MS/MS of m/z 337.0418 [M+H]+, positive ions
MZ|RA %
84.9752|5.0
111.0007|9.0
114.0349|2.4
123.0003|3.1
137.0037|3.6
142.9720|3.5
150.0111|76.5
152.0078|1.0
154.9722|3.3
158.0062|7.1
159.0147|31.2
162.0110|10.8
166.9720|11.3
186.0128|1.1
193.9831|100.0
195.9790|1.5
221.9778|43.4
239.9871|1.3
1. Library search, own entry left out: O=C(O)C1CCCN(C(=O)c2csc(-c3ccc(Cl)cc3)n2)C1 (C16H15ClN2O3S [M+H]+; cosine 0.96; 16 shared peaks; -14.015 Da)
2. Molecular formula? C15H13ClN2O3S
3. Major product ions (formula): 221.9778 C10H5ClNOS+; 193.9831 C9H5ClNS+; 159.0147 C9H5NS+; 158.0062 C9H4NS+; 111.0007 C4H3N2S+
4. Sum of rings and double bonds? 10
5. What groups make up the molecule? carboxylic acid, amide, benzene ring, thiazole, aryl chloride
6. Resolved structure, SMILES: c1cc(-c2nc(C(=O)NC3(C(=O)O)CCC3)cs2)ccc1Cl
7. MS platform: Bruker timsTOF Pro 2
8. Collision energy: 60 eV
9. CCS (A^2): 179.7
